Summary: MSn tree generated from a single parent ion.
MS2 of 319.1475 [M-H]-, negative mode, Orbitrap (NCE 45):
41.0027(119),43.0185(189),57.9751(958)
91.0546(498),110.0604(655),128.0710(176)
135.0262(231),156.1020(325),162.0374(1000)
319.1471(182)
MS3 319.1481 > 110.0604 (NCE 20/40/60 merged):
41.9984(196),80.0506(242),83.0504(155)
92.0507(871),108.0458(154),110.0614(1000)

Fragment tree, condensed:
C17H23N2O2S- -(C11H15NOS)-> C6H8NO-
FORMULA: C17H24N2O2S
SMILES: CCOC(=O)C1CCN(C(=S)NCCc2ccccc2)CC1
